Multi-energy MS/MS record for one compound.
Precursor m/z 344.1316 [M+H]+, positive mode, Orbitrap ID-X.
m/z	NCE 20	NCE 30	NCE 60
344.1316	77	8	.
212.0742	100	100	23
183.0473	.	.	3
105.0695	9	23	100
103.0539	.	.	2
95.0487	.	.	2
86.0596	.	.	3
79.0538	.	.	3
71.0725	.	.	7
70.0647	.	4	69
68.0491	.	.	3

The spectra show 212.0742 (C10H14NO2S+) as the strongest signal at low energy, with 105.0695 (C8H9+) taking its place at high energy.
- Which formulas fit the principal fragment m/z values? 212.0742 C10H14NO2S+, 105.0695 C8H9+, 70.0647 C4H8N+
- Empirical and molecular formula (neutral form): C19H21NO3S
- Report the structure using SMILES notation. Cc1cccc(CC(=O)N2CCC(S(=O)(=O)c3ccccc3)C2)c1
